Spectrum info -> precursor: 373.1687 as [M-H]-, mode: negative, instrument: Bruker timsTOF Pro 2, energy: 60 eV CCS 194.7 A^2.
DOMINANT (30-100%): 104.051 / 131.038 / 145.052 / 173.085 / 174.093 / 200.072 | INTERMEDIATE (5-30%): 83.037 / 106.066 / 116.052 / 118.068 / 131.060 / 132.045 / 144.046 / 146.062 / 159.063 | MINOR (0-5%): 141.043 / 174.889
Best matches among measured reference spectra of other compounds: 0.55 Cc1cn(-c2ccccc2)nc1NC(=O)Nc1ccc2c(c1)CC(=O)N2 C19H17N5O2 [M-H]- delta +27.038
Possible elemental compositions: C14H24ClFN8O (+3.8 ppm), C22H22N4O2 (+4.5 ppm), C12H28F2N6OS2 (+6.9 ppm), C24H23FN2O (-9.3 ppm); 80 CHNOPSFCl formulas within 10 ppm
Determine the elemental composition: C22H22N4O2
Which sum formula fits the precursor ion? C22H21N4O2-
Tentative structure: Cc1ccccc1-n1nccc1NC(=O)Cc1ccc(N2CCCC2=O)cc1
